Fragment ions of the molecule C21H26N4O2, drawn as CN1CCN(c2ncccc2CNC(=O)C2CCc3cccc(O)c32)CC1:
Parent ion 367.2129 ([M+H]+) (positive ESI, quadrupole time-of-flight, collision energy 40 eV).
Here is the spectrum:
strong (>30%): 82.066 [C5H8N+] 109.077 [C6H9N2+] 121.077 [C7H9N2+] 133.065 [C9H9O+] 133.076 [C8H9N2+] 190.134 [C11H16N3+]
medium (5-30%): 98.084 [C5H10N2+] 147.092 [C9H11N2+] 159.092 [C10H11N2+] 175.111 178.134 [C10H16N3+]
Ion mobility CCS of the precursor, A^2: 179.7
